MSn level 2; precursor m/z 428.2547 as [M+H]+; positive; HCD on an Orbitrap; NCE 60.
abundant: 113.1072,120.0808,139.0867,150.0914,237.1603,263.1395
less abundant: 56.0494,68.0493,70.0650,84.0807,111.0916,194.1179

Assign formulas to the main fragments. 263.1395 C14H19N2O3+, 237.1603 C13H21N2O2+, 150.0914 C9H12NO+, 139.0867 C7H11N2O+, 120.0808 C8H10N+, 113.1072 C6H13N2+, 84.0807 C5H10N+, 68.0493 C4H6N+. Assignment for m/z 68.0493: C4H6N+. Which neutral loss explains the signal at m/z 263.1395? C10H15NO. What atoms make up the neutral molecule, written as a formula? C24H33N3O4. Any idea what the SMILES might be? COc1ccccc1OCCN1CCN(C(=O)CC2(n3cccc3)CCOCC2)CC1. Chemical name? EiM08-39186.
